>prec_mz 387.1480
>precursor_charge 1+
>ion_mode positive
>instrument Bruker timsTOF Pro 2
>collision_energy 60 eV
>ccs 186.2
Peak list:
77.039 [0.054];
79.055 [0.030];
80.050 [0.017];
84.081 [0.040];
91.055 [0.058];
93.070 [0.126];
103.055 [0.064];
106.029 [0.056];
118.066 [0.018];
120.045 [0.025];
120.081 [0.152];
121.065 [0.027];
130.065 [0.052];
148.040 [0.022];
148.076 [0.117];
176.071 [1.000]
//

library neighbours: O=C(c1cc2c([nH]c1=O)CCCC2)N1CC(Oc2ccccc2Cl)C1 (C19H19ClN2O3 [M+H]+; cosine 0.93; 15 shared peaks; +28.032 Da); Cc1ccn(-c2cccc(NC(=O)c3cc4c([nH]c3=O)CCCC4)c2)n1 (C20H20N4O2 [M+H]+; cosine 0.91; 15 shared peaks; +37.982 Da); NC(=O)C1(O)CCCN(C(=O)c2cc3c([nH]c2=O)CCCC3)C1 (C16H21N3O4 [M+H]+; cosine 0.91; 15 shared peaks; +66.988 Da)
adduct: [M+H]+
candidate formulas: C20H15FN8 (+0.9 ppm), C21H23ClN2O3 (+2.6 ppm), C14H26O12 (-4.4 ppm); 121 CHNOPSFCl formulas within 10 ppm
formula: C21H23ClN2O3
fragments: 176.071 C10H10NO2+, 148.076 C9H10NO+, 120.081 C8H10N+, 103.055 C8H7+, 93.070 C7H9+
diagnostic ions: 84.081 = tetrahydropyridinium (piperidine type), 77.039 = phenyl
groups: amide, benzene ring, pyridine, piperidine, aryl chloride
smiles: O=C(c1cc2c([nH]c1=O)CCCC2)N1CCCC(Oc2ccccc2Cl)C1
